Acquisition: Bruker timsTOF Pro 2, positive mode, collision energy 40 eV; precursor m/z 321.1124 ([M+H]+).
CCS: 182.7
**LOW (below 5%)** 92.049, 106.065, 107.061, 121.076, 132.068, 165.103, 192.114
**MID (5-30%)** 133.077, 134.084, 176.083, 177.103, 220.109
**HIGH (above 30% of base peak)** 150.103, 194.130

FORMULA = C15H17ClN4O2
SMILES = O=C(NCc1ccc(N2CCOCC2)nc1)c1cc(Cl)c[nH]1
